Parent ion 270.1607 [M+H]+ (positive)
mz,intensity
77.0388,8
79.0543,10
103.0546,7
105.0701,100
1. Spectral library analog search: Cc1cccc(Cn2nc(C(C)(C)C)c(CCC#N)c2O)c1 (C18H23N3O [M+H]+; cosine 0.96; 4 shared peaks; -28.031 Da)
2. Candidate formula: C16H19N3O
3. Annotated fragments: 105.0701 C8H9+, 103.0546 C8H7+, 79.0543 C6H7+, 77.0388 C6H5+
4. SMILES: Cc1ccc(CNc2oc(CC(C)C)nc2C#N)cc1
5. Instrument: Bruker timsTOF Pro 2
6. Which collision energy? 40 eV
7. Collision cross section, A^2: 172.7
